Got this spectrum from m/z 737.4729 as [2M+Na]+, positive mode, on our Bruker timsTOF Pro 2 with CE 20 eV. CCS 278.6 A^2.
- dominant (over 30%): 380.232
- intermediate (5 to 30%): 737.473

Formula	C21H31N3O2
